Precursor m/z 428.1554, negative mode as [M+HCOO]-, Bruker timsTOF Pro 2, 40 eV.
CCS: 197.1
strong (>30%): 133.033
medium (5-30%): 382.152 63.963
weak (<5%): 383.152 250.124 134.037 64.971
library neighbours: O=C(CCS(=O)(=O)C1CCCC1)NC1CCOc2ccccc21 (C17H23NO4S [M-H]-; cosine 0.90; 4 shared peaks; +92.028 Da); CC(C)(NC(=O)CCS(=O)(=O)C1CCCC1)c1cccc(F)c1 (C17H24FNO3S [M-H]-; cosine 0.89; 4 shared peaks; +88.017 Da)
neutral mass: 383.1567
formula: C19H26FNO4S
smiles: O=C(CCS(=O)(=O)C1CCCC1)NC1(c2cccc(F)c2)CCOCC1
